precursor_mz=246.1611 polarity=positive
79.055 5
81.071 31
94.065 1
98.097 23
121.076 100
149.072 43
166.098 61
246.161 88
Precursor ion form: [M+H]+
Which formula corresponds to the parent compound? C14H19N3O
Q: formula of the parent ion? C14H20N3O+
Identify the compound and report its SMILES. O=C(NC1CC2CC2C1)C1CCc2cn[nH]c2C1
MS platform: Bruker timsTOF Pro 2
Collision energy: 20 eV
